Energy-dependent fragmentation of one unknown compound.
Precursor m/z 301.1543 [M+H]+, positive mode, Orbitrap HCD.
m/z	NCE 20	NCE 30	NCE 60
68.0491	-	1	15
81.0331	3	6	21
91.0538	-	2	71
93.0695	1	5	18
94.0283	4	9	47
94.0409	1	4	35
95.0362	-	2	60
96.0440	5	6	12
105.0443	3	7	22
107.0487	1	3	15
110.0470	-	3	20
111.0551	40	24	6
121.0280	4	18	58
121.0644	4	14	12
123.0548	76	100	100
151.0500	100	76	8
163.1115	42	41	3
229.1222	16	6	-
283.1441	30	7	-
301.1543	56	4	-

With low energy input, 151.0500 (C7H7N2O2+) is the prominent product ion; with high energy input, 123.0548 (C6H7N2O+) is.
1. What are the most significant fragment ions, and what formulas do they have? 283.1441 C17H19N2O2+; 163.1115 C11H15O+; 151.0500 C7H7N2O2+; 123.0548 C6H7N2O+; 121.0644 C8H9O+; 111.0551 C5H7N2O+; 110.0470 C5H6N2O+; 107.0487 C7H7O+
2. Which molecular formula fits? C17H20N2O3
3. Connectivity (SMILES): CCCCc1ccc(OCC(=O)NN=Cc2ccco2)cc1
